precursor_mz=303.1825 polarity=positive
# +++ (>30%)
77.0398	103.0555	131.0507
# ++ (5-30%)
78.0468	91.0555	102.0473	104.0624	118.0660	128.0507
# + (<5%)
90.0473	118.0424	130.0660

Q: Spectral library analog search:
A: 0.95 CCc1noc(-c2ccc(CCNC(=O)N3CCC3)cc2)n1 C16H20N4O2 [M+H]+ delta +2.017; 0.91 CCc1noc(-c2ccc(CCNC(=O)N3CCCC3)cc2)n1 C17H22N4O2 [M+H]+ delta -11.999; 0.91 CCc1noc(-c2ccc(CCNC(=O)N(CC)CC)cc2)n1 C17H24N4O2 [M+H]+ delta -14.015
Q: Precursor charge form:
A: [M+H]+
Q: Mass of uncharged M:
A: 302.1743
Q: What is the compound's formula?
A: C16H22N4O2
Q: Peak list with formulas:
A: 131.0507 C9H7O+; 128.0507 C9H6N+; 118.0660 C8H8N+; 103.0555 C8H7+; 102.0473 C8H6+; 91.0555 C7H7+; 90.0473 C7H6+; 77.0398 C6H5+
Q: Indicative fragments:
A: 91.0555 = benzyl/tropylium, 77.0398 = phenyl
Q: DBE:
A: 8
Q: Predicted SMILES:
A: N(C(=O)NCCc1ccc(-c2nc(CC)no2)cc1)C(C)C
Q: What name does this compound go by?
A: 1-{2-[4-(3-ethyl-1,2,4-oxadiazol-5-yl)phenyl]ethyl}-3-(propan-2-yl)urea
Q: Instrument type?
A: Bruker timsTOF Pro 2
Q: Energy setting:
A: 60 eV
Q: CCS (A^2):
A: 178.7
